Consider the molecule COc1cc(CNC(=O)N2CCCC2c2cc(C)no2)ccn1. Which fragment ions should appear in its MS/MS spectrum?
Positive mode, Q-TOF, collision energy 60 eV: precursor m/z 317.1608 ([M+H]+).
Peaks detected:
63.023	14
67.042	6
70.065	41
78.034	12
80.049	16
82.029	7
90.034	36
91.042	11
92.050	5
93.057	7
94.053	7
94.065	11
105.045	39
106.030	9
122.048	10
123.068	70
133.040	100
137.071	21
150.043	27
165.067	88
